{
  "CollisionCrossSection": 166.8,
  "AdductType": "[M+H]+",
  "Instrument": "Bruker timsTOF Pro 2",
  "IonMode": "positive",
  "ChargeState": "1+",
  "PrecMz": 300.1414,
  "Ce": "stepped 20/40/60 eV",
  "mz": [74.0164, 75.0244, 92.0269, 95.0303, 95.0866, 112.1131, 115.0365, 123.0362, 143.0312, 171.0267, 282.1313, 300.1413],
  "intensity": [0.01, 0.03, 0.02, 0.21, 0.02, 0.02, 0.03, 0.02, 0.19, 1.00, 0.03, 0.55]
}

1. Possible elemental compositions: C15H19F2NO3 (+2.8 ppm), C13H21F4NS (+3.5 ppm), C13H16F3N5 (-5.5 ppm), C12H23F2NO3S (-8.5 ppm); 27 CHNOPSFCl formulas within 10 ppm
2. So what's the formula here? C15H19F2NO3
3. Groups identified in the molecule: amide, alcohol, benzene ring, piperidine
4. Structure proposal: CC1CC(CO)CCN1C(=O)c1cccc(OC(F)F)c1
5. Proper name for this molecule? rac-[(2R,4R)-1-[3-(difluoromethoxy)benzoyl]-2-methylpiperidin-4-yl]methanol
